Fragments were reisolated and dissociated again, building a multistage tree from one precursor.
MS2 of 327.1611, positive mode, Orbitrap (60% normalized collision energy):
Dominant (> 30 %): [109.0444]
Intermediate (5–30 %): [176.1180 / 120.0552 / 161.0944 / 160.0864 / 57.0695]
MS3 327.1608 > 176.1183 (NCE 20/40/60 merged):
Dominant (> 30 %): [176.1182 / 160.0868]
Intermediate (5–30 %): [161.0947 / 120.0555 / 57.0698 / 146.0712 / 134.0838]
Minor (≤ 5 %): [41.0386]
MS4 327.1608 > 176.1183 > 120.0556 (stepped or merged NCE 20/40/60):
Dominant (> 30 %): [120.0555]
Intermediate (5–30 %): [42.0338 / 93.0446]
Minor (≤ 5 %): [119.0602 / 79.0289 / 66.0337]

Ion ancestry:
C18H20FN4O+ -(C8H6FNO)-> C10H14N3+ -(C4H8)-> C6H6N3+
Question: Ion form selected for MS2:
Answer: [M+H]+
Question: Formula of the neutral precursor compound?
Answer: C18H19FN4O
Question: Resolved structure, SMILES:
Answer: CC(C)(C)c1cn2nc(C(=O)NCc3ccccc3F)ccc2n1
